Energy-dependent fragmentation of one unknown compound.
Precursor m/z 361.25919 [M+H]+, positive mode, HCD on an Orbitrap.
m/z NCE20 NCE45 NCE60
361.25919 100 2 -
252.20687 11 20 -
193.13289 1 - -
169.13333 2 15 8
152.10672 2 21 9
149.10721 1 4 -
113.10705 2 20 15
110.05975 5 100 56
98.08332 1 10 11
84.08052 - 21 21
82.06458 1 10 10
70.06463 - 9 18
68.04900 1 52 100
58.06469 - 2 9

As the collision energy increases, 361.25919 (C20H33N4O2+) gives way to 68.04900 (C4H6N+) as the dominant ion.
1. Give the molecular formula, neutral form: C20H32N4O2
2. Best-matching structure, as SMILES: o1nc(C)c(CN2CCC(OCC#CCN3CCN(C)CC3)CC2)c1C
